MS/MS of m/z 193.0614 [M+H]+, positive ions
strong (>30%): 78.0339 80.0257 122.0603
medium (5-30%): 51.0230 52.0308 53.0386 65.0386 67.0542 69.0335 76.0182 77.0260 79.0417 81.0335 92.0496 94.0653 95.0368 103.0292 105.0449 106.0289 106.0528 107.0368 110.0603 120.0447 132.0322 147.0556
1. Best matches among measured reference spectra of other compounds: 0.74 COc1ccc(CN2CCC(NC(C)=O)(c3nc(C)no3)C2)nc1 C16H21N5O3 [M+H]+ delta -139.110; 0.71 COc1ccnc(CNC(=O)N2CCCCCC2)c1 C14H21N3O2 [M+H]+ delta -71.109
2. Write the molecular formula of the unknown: C9H8N2O3
3. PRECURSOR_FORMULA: C9H9N2O3+
4. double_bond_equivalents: 7
5. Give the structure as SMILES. COc1ccc2c(C(=O)O)cnn2c1
6. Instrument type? Orbitrap ID-X
7. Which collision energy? 60% (normalized)
